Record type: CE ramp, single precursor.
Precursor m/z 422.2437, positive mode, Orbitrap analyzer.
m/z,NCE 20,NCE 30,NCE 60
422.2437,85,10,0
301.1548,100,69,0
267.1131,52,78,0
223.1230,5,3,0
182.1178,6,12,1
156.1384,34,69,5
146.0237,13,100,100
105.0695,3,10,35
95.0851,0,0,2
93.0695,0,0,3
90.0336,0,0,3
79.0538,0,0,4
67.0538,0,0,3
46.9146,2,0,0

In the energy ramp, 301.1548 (C17H21N2O3+) starts as the base peak and 146.0237 (C8H4NO2+) ends as it.
Adduct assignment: [M+H]+. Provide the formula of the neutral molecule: C25H31N3O3. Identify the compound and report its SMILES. O=C(NCCc1ccccc1)c1ccc(NC(=O)N2CCC(C3CCOCC3)C2)cc1.
